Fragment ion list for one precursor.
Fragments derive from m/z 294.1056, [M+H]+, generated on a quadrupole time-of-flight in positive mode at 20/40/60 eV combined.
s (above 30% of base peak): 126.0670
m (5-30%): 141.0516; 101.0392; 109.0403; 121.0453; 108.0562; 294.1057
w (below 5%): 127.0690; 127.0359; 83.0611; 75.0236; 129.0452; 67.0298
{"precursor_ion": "C14H14F2N3O2+", "formula": "C14H13F2N3O2", "smiles": "Cc1cc(NC(=O)CCc2cc(F)ccc2F)nc(=O)[nH]1"}
